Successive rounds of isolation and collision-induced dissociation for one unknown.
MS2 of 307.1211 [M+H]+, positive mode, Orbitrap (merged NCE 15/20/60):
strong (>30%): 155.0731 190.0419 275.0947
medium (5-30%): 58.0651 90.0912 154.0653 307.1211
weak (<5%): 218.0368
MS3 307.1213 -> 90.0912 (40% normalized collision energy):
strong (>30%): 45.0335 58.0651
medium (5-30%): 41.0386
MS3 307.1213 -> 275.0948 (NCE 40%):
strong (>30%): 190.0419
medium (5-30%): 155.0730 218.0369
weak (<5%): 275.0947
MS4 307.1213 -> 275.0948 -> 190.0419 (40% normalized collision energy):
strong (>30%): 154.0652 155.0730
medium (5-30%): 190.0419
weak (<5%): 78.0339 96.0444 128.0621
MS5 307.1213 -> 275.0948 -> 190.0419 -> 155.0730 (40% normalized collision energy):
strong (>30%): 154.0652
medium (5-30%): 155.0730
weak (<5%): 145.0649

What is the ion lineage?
C16H20ClN2O2+ -(C12H8ClNO)-> C4H12NO+
C16H20ClN2O2+ -(CH4O)-> C15H16ClN2O+ -(C4H7NO)-> C11H9ClN+ -(Cl)-> C11H9N+
Molecular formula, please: C16H19ClN2O2
Structure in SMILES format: COCCCNC(=O)Cc1cccn1-c1cccc(Cl)c1
